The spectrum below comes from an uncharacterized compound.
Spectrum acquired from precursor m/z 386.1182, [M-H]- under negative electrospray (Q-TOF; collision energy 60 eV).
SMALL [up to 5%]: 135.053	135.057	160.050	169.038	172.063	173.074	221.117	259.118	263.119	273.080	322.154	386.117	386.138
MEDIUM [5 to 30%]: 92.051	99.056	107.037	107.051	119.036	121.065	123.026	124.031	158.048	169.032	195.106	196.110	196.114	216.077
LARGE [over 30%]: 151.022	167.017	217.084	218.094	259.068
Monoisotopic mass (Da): 387.1253. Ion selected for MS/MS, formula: C19H20N3O4S-. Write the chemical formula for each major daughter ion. 259.068 C14H13NO2S-; 218.094 C11H12N3O2-; 167.017 C8H7O2S-; 151.022 C8H7OS-; 92.051 C6H6N-. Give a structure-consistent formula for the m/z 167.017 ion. C8H7O2S-. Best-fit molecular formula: C19H21N3O4S. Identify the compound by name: 2,5-dimethyl-N-[4-(3-oxopiperazine-1-carbonyl)phenyl]benzene-1-sulfonamide. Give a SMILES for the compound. Cc1ccc(C)c(S(=O)(=O)Nc2ccc(C(=O)N3CCNC(=O)C3)cc2)c1.
